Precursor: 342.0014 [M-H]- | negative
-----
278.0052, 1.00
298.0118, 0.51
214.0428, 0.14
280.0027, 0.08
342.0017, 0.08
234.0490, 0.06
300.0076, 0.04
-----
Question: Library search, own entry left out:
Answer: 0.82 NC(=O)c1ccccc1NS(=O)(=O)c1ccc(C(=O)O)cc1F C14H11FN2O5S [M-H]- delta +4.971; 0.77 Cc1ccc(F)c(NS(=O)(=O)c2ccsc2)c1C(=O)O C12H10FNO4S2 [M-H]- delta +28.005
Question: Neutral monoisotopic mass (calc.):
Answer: 343.0081
Question: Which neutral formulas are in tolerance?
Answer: C14H11ClFNO4S (+1.6 ppm), C11H5N9OS2 (+8.2 ppm), C7H16ClFNO7PS (+8.5 ppm); 108 CHNOPSFCl formulas within 10 ppm
Question: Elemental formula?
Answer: C14H11ClFNO4S
Question: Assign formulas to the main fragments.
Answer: 298.0118 C13H10ClFNO2S-; 278.0052 C13H9ClNO2S-
Question: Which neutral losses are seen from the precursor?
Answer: CO2 (carbon dioxide) to 298.0118
Question: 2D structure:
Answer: O=C(O)Cc1cccc(NS(=O)(=O)c2cc(Cl)ccc2F)c1
Question: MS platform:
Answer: Bruker timsTOF Pro 2
Question: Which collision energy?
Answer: 20 eV
Question: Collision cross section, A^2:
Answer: 170.7
